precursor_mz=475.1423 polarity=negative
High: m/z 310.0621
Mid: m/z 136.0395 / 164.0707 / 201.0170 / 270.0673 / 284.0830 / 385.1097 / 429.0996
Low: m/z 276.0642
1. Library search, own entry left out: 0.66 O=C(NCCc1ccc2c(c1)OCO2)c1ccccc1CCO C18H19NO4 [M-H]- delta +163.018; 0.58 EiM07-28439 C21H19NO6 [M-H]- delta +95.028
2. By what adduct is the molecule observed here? [M-H]-
3. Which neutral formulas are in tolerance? C25H21FN4O5 (0.0 ppm), C17H34ClN2O7PS (-3.6 ppm), C16H28Cl2F2N6O4 (-4.5 ppm); 176 CHNOPSFCl formulas within 5 ppm
4. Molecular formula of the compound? C25H21FN4O5
5. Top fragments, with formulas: 429.0996 C23H14FN4O4-
6. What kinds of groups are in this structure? ester; amide; benzene ring; pyridine; pyrimidine; aryl fluoride
7. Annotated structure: CCOC(=O)c1ccccc1NC(=O)Cn1c(=O)n(Cc2ccc(F)cc2)c(=O)c2ncccc21
8. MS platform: Orbitrap ID-X
9. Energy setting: NCE 30%
